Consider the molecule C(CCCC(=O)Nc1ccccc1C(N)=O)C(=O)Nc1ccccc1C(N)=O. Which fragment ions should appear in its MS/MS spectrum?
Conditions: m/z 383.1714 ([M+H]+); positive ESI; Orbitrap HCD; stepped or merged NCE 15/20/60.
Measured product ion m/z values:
dominant (above 30% of base peak): 120.0445, 184.0759, 201.1024, 212.0709, 229.0972, 230.0813, 247.1077, 349.1182, 366.1451 | intermediate (5-30%): 146.0238, 156.0809, 160.0632, 173.0714, 174.0553, 186.0916, 187.0869, 202.0865, 258.0679, 331.1077
